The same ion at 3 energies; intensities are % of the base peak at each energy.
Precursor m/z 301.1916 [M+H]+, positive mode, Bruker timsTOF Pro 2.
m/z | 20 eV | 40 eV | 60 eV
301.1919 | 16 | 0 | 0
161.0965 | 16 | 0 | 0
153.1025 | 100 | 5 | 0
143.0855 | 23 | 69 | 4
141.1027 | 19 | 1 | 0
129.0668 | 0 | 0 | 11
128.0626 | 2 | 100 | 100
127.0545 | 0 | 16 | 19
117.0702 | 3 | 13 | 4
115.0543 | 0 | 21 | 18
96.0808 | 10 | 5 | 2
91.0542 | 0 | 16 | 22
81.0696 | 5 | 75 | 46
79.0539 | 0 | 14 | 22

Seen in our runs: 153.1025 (C8H13N2O+) tops the low-energy scan, 128.0626 (C10H8+) tops the high-energy scan.
Q: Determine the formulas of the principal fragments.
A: 161.0965 C11H13O+; 153.1025 C8H13N2O+; 143.0855 C11H11+; 141.1027 C7H13N2O+; 128.0626 C10H8+; 127.0545 C10H7+; 117.0702 C9H9+; 115.0543 C9H7+
Q: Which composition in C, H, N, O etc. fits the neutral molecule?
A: C18H24N2O2
Q: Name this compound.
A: 1-(cyclohex-2-en-1-yl)-3-{[(2R,3S)-2-phenyloxolan-3-yl]methyl}urea
Q: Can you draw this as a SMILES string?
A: C1(CNC(=O)NC2C=CCCC2)CCOC1c1ccccc1
